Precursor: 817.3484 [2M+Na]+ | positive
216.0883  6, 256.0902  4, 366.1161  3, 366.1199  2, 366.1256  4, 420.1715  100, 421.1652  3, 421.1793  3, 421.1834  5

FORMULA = C22H24FN3O3
PRECURSOR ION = C44H48F2N6NaO6+
INSTRUMENT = Bruker timsTOF Pro 2
COLLISION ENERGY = 60 eV
CCS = 285.4
